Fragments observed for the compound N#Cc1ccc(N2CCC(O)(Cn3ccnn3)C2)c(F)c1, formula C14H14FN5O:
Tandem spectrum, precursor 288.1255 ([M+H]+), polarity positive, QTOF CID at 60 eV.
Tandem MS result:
mz=70.0404 | rel=12 | ion=C2H4N3+; mz=75.0240 | rel=15; mz=95.0309 | rel=12 | ion=C6H4F+; mz=100.0187 | rel=6 | ion=C7H2N+; mz=102.0341 | rel=100 | ion=C7H4N+; mz=120.0253 | rel=21 | ion=C7H3FN+; mz=122.0390 | rel=11 | ion=C7H5FN+; mz=130.0399 | rel=16 | ion=C7H4N3+; mz=134.0407 | rel=8 | ion=C8H5FN+; mz=147.0364 | rel=34 | ion=C8H4FN2+; mz=148.0313 | rel=19; mz=149.0515 | rel=68 | ion=C8H6FN2+
